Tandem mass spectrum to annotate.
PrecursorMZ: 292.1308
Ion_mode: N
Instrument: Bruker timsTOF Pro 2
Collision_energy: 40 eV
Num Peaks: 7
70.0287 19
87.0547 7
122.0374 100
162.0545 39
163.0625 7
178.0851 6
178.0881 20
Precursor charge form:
[M-H]-
Neutral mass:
293.1376
Which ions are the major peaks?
178.0881 C10H12NO2-, 162.0545 C9H8NO2-, 122.0374 C5H4N3O-
Predicted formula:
C14H19N3O4
Report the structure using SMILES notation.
COc1cccc2c1OCC(NC(=O)NCCC(N)=O)C2
Identified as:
3-{[(8-methoxy-3,4-dihydro-2H-1-benzopyran-3-yl)carbamoyl]amino}propanamide
